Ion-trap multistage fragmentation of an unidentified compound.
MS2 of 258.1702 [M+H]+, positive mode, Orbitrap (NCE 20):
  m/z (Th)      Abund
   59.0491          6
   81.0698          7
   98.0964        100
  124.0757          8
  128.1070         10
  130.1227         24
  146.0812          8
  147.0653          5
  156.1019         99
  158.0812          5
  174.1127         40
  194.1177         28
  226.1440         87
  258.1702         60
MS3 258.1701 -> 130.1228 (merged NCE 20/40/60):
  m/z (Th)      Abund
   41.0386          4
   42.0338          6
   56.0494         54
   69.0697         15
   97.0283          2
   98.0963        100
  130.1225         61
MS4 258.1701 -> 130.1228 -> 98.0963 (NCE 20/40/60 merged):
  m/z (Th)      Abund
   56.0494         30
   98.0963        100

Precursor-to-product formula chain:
C13H24NO4+ -(C6H8O3)-> C7H16NO+ -(CH4O)-> C6H12N+
formula	C13H23NO4
smiles	CCC(C(=O)OC)C(=O)N1CCC(C)C(OC)C1
